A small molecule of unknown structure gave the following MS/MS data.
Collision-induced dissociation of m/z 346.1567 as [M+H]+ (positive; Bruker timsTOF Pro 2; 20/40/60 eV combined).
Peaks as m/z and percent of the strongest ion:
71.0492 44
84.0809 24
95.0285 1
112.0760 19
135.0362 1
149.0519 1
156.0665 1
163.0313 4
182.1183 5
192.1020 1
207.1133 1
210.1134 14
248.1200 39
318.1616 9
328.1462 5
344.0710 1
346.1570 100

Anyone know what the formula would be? C18H20FN3O3. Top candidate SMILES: O=C(C1CCCO1)N1CCCC(c2nc(-c3ccc(F)cc3)no2)C1.
